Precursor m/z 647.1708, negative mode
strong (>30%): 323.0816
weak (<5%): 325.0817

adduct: [2M-H]-
formula: C13H16N4O4S
instrument: Bruker timsTOF Pro 2
collision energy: 20 eV
ccs: 250.9
